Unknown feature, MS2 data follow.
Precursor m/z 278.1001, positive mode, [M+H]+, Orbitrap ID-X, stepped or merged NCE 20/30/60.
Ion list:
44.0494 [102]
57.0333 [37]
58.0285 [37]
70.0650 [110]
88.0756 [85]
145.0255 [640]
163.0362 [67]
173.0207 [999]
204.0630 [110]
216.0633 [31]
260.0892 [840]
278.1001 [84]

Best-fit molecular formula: C12H14F3NO3. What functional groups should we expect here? amide, alcohol, benzene ring, aryl fluoride. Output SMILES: CN(CC(O)CO)C(=O)c1ccc(C(F)F)c(F)c1.
